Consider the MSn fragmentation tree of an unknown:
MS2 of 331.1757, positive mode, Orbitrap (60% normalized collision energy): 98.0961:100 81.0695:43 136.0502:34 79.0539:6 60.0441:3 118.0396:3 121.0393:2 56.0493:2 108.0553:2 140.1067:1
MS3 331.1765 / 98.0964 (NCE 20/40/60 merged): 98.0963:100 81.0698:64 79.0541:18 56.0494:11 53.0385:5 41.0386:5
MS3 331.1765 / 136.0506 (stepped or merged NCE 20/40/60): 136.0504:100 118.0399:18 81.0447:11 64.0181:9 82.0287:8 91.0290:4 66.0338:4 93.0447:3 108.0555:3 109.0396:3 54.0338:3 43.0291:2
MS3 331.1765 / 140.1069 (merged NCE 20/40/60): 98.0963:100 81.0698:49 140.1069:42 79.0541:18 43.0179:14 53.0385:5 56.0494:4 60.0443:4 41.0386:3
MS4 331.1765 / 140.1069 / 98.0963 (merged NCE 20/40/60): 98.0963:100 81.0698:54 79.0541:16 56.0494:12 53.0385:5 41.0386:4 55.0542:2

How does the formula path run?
C17H23N4O3+, minus C11H11N3O3 gives C6H12N+
C17H23N4O3+, minus C11H17NO2 gives C6H6N3O+
C17H23N4O3+, minus C9H9N3O2 gives C8H14NO+, minus C2H2O gives C6H12N+
1. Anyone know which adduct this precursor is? [M+H]+
2. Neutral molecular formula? C17H22N4O3
3. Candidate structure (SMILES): CCOc1ncccc1-c1noc(C(NC(C)=O)C2CCCC2)n1
